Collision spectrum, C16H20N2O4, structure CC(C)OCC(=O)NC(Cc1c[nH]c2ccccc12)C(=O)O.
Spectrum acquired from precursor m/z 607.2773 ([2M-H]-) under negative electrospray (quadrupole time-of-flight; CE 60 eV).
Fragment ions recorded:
MZ = np.array([303.135, 174.077, 203.083, 116.050, 259.145, 74.025, 96.009, 116.072, 70.030, 142.067, 88.041, 199.088, 186.057, 181.076, 129.058])
y = np.array([100, 98, 58, 17, 15, 13, 11, 6, 4, 4, 4, 3, 3, 2, 2])
ann = ["C16H19N2O4-", "C7H12NO4-", "C11H11N2O2-", "C8H6N-", "C15H19N2O2-", "C2H4NO2-", "C4H2NO2-", "C5H10NO2-", "C3H4NO-", "C10H8N-", "C3H6NO2-", "C12H11N2O-", "C11H8NO2-", "C12H9N2-", "C9H7N-"]
CCS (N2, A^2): 232.2
